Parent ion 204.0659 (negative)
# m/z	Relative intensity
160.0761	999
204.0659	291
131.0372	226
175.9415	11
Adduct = [M-H]-
Formula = C11H11NO3
Precursor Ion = C11H10NO3-
Fragments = 160.0761 C10H10NO-, 131.0372 C8H5NO-
Groups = carboxylic acid, benzene ring, indole
Smiles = c1c(C(=O)O)[nH]c2cccc(OCC)c12
Instrument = Orbitrap ID-X
Collision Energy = NCE 15
